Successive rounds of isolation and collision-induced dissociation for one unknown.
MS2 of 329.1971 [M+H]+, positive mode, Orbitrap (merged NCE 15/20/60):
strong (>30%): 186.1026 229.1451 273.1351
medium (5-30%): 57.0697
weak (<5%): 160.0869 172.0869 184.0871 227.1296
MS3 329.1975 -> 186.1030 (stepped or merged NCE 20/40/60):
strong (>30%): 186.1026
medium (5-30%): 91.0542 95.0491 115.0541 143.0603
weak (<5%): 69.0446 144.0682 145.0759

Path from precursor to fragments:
C18H25N4O2+ -(C7H13NO2)-> C11H12N3+
FORMULA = C18H24N4O2
SMILES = CC(C)(C)OC(=O)N1CCN(c2cc(-c3ccccc3)[nH]n2)CC1
NAME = tert-butyl 4-(3-phenyl-1H-pyrazol-5-yl)piperazine-1-carboxylate
